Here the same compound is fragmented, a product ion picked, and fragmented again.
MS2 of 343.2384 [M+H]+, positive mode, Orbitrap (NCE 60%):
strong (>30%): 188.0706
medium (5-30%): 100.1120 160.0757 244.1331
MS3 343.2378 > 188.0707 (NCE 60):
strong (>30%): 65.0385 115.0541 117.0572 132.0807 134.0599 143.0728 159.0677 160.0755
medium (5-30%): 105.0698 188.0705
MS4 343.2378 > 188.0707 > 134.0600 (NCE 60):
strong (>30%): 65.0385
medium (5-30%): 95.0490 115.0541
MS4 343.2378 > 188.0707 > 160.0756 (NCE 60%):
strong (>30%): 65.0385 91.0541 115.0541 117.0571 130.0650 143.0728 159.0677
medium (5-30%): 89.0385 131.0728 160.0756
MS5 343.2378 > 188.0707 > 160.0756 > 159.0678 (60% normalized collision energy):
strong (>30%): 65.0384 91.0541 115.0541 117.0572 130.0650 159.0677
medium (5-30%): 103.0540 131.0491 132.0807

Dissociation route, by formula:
C21H31N2O2+ -(C10H21N)-> C11H10NO2+ -(C3H2O)-> C8H8NO+
C21H31N2O2+ -(C10H21N)-> C11H10NO2+ -(CO)-> C10H10NO+ -(H)-> C10H9NO+
FORMULA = C21H30N2O2
SMILES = C1CC(C)CCN1Cc1c(C)[nH]c2ccc(OCC(C)C)cc2c1=O
